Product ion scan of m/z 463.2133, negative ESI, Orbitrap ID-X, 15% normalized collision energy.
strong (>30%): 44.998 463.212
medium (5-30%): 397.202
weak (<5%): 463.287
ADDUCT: [M+HCOO]-
NEUTRAL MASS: 418.2156
FORMULA: C24H31FO5
FRAGMENTS: 397.202 C24H29O5-, 44.998 CHO2-
SMILES: CC(=O)OC1(C(C)=O)CCC2C3CC(C)C4=CC(=O)C=CC4(C)C3(F)C(O)CC21C
NAME: Fluorometholone acetate
